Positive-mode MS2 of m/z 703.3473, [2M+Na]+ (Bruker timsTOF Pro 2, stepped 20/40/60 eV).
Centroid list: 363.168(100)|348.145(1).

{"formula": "C20H24N2O3", "fragments": "363.168 C20H24N2NaO3+"}
